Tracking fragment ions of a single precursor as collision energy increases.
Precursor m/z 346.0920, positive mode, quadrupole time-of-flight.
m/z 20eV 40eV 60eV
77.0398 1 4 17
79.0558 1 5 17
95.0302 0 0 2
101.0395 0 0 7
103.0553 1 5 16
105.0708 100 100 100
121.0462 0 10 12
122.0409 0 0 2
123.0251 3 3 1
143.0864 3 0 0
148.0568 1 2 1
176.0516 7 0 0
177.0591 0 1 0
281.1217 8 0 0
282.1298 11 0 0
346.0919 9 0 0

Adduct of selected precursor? [M+H]+
So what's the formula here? C18H16FNO3S
Any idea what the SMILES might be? Cc1ccc(CS(=O)(=O)Cc2coc(-c3ccc(F)cc3)n2)cc1
